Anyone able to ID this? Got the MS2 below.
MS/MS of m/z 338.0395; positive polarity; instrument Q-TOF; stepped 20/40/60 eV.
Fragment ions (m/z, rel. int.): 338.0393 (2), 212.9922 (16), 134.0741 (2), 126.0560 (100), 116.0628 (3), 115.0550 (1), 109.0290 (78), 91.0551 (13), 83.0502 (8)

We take [M+H]+, so the intact neutral weighs 338.0395 - 1.0073 = 337.0322 Da.
Elemental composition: C15H16BrNO3, +2.6 ppm, RDBE 8.
Can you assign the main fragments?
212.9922 C9H10BrO+, loss of C6H7NO2
126.0560 C6H8NO2+, loss of C9H9BrO
109.0290 C6H5O2+, loss of C9H12BrNO
83.0502 C5H7O+, loss of C10H10BrNO2
Matched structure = N-[2-(3-bromophenyl)-1-hydroxypropan-2-yl]-5-methylfuran-2-carboxamide, C15H16BrNO3, c1(C)ccc(C(=O)NC(C)(CO)c2cccc(Br)c2)o1
